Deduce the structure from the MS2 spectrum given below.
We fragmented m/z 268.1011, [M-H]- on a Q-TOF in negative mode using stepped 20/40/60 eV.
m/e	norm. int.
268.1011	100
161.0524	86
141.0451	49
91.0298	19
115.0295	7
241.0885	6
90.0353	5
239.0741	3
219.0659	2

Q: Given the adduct [M-H]-, what is the neutral mass? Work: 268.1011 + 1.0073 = 269.1084 Da.
Within 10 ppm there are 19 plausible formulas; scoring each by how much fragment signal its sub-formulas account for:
C11H13F2N5O -1.6 ppm, 95%
C14H12FN5 +2.6 ppm, 99%
C7H20N5O2PS +3.1 ppm, 81%
C11H16FN5S -9.9 ppm, 94%
Given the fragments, C14H12FN5 is the most plausible formula (+2.6 ppm; RDBE 11).
Explaining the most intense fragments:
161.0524 C9H6FN2-, loss of C5H5N3
141.0451 C9H5N2-, loss of C5H6FN3
91.0298 C5H3N2-, loss of C9H8FN3
Proposed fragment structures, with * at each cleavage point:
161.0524 *c1ccc(-n2ccnc2)c(F)c1
141.0451 *c1ccc(-n2ccnc2)c(*)c1
The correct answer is N-{[3-fluoro-4-(1H-imidazol-1-yl)phenyl]methyl}pyrazin-2-amine, C14H12FN5, SMILES n1(-c2ccc(CNc3cnccn3)cc2F)ccnc1.
